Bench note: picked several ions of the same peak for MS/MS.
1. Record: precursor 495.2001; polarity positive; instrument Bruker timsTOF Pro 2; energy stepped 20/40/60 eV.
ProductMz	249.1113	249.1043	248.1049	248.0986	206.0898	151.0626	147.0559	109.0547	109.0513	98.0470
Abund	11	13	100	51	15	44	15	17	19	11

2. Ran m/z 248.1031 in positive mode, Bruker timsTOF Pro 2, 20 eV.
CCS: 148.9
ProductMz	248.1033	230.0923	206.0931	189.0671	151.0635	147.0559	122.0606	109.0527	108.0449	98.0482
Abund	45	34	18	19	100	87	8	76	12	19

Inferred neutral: 247.0964 from 495.2001 as [2M+H]+; 247.0958 from 248.1031 as [M+H]+
formula	C12H13N3O3
fragments	from the [2M+H]+ precursor, 248.1049 C12H14N3O3+, 147.0559 C8H7N2O+
smiles	c1cc(OCc2nnc(C)o2)ccc1NC(C)=O
